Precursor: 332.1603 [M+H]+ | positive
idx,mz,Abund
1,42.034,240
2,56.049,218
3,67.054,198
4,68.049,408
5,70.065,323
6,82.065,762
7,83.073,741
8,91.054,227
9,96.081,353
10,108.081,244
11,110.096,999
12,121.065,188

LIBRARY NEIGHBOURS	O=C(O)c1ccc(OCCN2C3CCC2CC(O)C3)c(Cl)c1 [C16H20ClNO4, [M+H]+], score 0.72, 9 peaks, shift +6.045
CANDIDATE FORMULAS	C17H21N3O4 (-0.6 ppm), C11H22N7O3P (+2.6 ppm), C12H24F3N3O2S (-3.3 ppm), C17H24ClF2NO (+4.8 ppm); 22 CHNOPSFCl formulas within 5 ppm
FORMULA	C17H21N3O4
SMILES	Cc1noc(C2CCCN(CCOc3cccc(C(=O)O)c3)C2)n1
INSTRUMENT	Orbitrap ID-X
COLLISION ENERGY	60% (normalized)
